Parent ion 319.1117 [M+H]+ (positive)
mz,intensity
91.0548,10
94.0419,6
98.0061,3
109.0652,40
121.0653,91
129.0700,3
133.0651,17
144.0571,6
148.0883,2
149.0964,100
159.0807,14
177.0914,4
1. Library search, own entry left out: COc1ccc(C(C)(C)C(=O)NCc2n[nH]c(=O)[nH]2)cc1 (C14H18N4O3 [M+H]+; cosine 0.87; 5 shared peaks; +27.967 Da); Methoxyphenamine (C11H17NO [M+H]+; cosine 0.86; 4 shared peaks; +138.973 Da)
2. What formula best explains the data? C16H18N2O3S
3. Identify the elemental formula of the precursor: C16H19N2O3S+
4. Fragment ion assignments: 159.0807 C11H11O+; 149.0964 C10H13O+; 133.0651 C9H9O+; 121.0653 C8H9O+; 109.0652 C7H9O+
5. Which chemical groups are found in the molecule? amide, alcohol, methoxy, benzene ring, thiazole
6. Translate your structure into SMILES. COc1ccc(C2(C(=O)NCc3nccs3)CC(O)C2)cc1
7. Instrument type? Bruker timsTOF Pro 2
8. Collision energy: 40 eV
9. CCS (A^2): 179.5
